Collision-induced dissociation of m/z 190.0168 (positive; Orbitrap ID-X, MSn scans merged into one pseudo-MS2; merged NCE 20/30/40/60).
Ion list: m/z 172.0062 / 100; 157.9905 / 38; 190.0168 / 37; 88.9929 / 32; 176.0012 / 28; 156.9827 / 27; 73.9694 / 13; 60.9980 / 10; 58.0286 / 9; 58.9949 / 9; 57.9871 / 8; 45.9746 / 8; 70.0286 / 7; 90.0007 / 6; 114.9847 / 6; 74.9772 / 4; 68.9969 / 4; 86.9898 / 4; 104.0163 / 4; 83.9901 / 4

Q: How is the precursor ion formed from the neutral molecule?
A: [M+H]+
Q: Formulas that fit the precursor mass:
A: C6H7NO4S (-0.3 ppm), C9H4ClN3 (+0.8 ppm), C4H9F2NOS2 (+0.9 ppm), C5H5FN3O2P (-4.3 ppm)
Q: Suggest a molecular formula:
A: C6H7NO4S
Q: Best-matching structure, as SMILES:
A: COc1nsc(OC)c1C(=O)O
